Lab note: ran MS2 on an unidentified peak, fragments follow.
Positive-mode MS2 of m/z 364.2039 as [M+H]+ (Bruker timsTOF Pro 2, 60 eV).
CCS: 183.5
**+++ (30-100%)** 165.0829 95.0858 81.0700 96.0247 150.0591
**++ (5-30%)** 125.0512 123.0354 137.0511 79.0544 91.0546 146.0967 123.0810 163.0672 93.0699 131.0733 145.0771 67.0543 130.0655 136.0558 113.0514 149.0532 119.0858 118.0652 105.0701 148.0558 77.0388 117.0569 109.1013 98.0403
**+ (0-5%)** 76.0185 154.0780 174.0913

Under [M+H]+, neutral M equals 364.2039 - 1.0073 = 363.1966 Da.
Formula: C19H26FN3O3, +2.2 ppm, RDBE 8 (one of 42 candidates at 10 ppm).
Explained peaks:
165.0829 C9H10FN2+, loss of C10H17NO3
150.0591 C8H7FN2+, loss of C11H20NO3
125.0512 C6H6FN2+, loss of C13H21NO3
123.0354 C6H4FN2+, loss of C13H23NO3
96.0247 C5H3FN+, loss of C14H24N2O3
95.0858 C7H11+, loss of C12H16FN3O3
81.0700 C6H9+, loss of C13H18FN3O3
Possible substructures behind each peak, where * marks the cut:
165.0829 *C1CCN(c2ncccc2F)C1
150.0591 *CCN(C*)c1ncccc1F
96.0247 *c1ncccc1F
81.0700 *C1(*)CCCCC1
Everything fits O=C(O)CC1(CC(=O)NC2CCN(c3ncccc3F)C2)CCCCC1, a C19H26FN3O3 molecule.
The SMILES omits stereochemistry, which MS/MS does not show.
